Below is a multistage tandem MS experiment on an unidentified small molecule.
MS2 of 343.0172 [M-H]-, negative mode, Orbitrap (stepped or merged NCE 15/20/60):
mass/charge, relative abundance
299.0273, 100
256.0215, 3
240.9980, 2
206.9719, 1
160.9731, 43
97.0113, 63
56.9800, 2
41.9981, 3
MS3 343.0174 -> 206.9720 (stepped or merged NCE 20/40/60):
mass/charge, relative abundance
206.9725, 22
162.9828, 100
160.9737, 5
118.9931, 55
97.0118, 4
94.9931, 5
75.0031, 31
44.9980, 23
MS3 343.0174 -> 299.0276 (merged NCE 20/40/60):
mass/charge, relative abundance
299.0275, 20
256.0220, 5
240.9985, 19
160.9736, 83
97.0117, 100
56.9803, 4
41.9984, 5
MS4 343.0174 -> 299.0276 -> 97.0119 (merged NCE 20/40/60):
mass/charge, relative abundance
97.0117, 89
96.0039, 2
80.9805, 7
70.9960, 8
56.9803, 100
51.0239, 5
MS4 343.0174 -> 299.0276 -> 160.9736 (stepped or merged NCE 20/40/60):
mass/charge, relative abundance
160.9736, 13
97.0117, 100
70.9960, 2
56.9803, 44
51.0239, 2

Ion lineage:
C11H11N4O5S2- -(CO2)-> C10H11N4O3S2- -(C5H6N4O3S)-> C5H5S-
C11H11N4O5S2- -(CO2)-> C10H11N4O3S2- -(C5H6N4O)-> C5H5O2S2-
formula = C11H12N4O5S2
smiles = Cc1cc(S(=O)(=O)Nc2cnn(CC(N)=O)c2)sc1C(=O)O
name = 5-{[1-(carbamoylmethyl)-1H-pyrazol-4-yl]sulfamoyl}-3-methylthiophene-2-carboxylic acid
